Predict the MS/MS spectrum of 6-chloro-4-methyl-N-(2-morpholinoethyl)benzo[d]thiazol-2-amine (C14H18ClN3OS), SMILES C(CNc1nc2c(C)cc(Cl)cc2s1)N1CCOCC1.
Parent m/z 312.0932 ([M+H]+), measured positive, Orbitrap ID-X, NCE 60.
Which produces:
s (above 30% of base peak): m/z 70.0647 [C4H8N+]	114.0909 [C6H12NO+]	225.0247 [C10H10ClN2S+]
m (5-30%): m/z 42.0336 [C2H4N+]	84.0803 [C5H10N+]	183.9979 [C8H7ClNS+]	198.0136
w (below 5%): m/z 86.0960 [C5H12N+]	156.9868	163.0447	171.9978	189.0478 [C10H9N2S+]	190.0556 [C10H10N2S+]	196.9932 [C8H6ClN2S+]
